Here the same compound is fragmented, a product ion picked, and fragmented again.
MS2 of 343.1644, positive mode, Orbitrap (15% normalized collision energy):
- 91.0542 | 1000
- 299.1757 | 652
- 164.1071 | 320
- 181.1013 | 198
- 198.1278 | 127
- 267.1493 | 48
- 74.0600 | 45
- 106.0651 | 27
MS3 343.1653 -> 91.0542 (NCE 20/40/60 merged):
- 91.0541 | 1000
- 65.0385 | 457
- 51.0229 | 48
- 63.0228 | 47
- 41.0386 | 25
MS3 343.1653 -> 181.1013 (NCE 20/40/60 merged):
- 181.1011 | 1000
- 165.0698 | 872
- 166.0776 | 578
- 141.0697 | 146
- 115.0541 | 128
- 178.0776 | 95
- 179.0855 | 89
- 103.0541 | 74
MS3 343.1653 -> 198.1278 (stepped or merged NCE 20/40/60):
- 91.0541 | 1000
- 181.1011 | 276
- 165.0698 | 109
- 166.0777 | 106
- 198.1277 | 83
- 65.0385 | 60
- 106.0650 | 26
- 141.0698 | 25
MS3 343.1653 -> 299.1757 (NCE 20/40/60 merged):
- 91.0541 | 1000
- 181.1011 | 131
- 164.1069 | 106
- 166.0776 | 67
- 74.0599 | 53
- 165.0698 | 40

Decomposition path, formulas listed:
C19H23N2O4+ -(C12H16N2O4)-> C7H7+
C19H23N2O4+ -(CO2)-> C18H23N2O2+
ADDUCT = [M+H]+
FORMULA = C19H22N2O4
SMILES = C(NC(=O)C(COC)NC(=O)OCc1ccccc1)c1ccccc1
